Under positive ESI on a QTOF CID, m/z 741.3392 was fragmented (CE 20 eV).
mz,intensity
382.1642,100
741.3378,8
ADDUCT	[2M+Na]+
FORMULA	C21H21N5O
